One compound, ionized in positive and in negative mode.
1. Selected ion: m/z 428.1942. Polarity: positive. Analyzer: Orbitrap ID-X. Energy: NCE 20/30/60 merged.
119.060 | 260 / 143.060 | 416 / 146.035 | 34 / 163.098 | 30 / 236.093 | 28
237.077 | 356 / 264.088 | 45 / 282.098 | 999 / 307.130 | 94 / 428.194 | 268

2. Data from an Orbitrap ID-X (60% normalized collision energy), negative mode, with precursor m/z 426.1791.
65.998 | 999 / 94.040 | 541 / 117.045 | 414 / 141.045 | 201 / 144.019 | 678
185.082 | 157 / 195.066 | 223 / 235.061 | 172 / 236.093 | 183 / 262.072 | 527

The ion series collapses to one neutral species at 427.1869 from 428.1942 as [M+H]+; 427.1864 from 426.1791 as [M-H]-.
{"formula": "C22H21N9O", "fragments": "from the [M+H]+ precursor, 307.130 C16H15N6O+, 264.088 C14H10N5O+", "smiles": "n1(-c2cc(Nc3ccccc3)ncn2)cnc(C(=O)N2CCN(c3ncccn3)CC2)c1", "name": "N-PHENYL-6-{4-[4-(PYRIMIDIN-2-YL)PIPERAZINE-1-CARBONYL]-1H-IMIDAZOL-1-YL}PYRIMIDIN-4-AMINE"}
